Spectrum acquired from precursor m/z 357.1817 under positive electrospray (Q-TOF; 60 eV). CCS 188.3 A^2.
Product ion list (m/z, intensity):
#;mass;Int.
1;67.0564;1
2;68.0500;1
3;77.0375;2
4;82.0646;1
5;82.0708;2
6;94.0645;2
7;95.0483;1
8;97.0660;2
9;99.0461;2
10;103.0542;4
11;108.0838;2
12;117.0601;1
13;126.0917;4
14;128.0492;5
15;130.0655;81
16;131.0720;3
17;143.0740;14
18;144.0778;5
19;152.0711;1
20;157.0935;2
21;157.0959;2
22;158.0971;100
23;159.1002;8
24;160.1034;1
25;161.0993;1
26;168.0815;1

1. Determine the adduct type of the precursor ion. [M+H]+
2. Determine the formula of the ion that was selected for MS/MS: C20H25N2O4+
3. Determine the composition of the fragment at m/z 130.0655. C9H8N+
4. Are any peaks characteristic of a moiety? 130.0655 = indolylmethyl (quinolinium), 77.0375 = phenyl
5. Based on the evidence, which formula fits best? C20H24N2O4
6. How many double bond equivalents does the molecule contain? 10
7. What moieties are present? carboxylic acid; amide; benzene ring; indole; pyrrolidine
8. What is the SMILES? CCn1cc(CC(=O)N2CC3COCCC3(C(=O)O)C2)c2ccccc21
